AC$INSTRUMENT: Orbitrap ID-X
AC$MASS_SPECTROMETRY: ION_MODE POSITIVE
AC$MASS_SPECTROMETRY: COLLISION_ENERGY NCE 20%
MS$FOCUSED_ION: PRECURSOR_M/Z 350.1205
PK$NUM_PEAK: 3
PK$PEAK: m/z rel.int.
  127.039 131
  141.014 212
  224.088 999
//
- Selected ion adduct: [M+H]+
- What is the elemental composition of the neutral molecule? C18H17F2NO4
- Elucidated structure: Cc1cc(OC2CCN(C(=O)c3c(F)cccc3F)CC2)cc(=O)o1
